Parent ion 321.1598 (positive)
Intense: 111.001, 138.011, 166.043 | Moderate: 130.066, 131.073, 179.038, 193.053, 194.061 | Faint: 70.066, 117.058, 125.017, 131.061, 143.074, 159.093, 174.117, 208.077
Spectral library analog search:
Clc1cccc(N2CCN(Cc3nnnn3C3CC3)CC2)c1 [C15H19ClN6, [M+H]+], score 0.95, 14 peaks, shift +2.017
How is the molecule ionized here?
[M+H]+
Anyone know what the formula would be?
C15H21ClN6
Connectivity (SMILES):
CCCn1nnnc1CN1CCN(c2cccc(Cl)c2)CC1
Instrument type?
Bruker timsTOF Pro 2
CE:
60 eV
CCS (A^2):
175.2
